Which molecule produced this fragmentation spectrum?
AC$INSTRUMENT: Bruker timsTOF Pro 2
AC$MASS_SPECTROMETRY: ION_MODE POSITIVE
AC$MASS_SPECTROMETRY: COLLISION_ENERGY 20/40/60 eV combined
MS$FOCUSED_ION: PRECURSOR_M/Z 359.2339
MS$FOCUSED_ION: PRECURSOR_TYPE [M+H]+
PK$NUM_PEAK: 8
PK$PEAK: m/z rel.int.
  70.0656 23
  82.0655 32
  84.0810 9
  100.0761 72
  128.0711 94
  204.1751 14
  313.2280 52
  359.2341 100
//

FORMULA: C21H30N2O3
SMILES: CC(C)(C)c1ccc(C2CCCN2C(=O)CN2CCCC2C(=O)O)cc1
